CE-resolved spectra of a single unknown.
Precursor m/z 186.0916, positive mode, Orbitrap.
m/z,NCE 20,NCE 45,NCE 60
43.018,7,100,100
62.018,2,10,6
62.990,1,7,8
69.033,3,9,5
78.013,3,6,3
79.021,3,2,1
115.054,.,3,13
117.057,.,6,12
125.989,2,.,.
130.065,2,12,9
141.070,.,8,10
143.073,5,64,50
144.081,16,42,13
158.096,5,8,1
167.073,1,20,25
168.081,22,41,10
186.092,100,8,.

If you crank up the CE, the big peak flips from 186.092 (C12H12NO+) to 43.018 (C2H3O+).
Adduct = [M+H]+
Fragments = 168.081 C12H10N+; 167.073 C12H9N+; 144.081 C10H10N+; 143.073 C10H9N+; 130.065 C9H8N+; 117.057 C8H7N+; 43.018 C2H3O+
Formula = C12H11NO
Smiles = CC(=O)C=Cc1c[nH]c2ccccc12
